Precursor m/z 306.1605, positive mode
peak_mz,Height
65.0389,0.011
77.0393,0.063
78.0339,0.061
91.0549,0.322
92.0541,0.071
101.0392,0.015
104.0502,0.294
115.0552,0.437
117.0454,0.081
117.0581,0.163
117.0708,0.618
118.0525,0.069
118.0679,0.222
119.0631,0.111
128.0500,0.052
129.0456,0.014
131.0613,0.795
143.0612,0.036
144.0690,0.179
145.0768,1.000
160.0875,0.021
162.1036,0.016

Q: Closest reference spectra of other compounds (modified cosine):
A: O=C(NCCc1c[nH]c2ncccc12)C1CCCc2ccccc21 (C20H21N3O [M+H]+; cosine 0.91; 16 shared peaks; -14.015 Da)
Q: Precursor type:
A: [M+H]+
Q: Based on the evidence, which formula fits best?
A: C19H19N3O
Q: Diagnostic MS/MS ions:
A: 91.0549 = benzyl/tropylium; 77.0393 = phenyl
Q: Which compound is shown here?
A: N-(2-{1H-pyrrolo[2,3-b]pyridin-3-yl}ethyl)-2,3-dihydro-1H-indene-1-carboxamide
Q: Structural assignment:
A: O=C(NCCc1c[nH]c2ncccc12)C1CCc2ccccc21
Q: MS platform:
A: Bruker timsTOF Pro 2
Q: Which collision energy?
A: 60 eV
Q: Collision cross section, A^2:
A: 166.0
